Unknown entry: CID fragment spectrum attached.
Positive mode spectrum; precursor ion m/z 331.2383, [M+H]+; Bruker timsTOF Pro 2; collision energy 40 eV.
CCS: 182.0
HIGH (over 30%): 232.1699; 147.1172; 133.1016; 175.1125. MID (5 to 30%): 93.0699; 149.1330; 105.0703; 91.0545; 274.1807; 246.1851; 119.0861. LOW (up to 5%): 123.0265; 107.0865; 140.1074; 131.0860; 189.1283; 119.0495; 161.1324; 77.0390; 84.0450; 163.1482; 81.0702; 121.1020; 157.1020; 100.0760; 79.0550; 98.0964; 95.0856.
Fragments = 274.1807 C17H24NO2+, 246.1851 C16H24NO+, 232.1699 C15H22NO+, 175.1125 C12H15O+, 149.1330 C11H17+, 147.1172 C11H15+, 140.1074 C8H14NO+, 133.1016 C10H13+
Formula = C20H30N2O2
Groups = amide
Smiles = O=C(CC12CC3CC(C1)CC(CC(=O)NC1CC1)(C3)C2)NC1CC1
